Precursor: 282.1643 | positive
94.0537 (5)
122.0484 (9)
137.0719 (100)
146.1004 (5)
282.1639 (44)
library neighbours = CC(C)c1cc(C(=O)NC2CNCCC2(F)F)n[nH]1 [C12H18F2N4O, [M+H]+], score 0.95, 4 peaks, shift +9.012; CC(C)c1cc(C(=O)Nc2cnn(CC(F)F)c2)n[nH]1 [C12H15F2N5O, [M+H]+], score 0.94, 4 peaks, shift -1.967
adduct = [M+H]+
candidate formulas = C14H23N3OS (+3.0 ppm), C16H21F2NO (-7.5 ppm), C7H20FN9S (+8.5 ppm), C15H24NO2P (+9.1 ppm); 15 CHNOPSFCl formulas within 10 ppm
formula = C14H23N3OS
groups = amide, thioether, pyrazole
smiles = CC(C)c1cc(C(=O)N2CCSC(C(C)C)C2)n[nH]1
name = 2-(propan-2-yl)-4-[5-(propan-2-yl)-1H-pyrazole-3-carbonyl]thiomorpholine
instrument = Bruker timsTOF Pro 2
collision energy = stepped 20/40/60 eV
ccs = 167.5
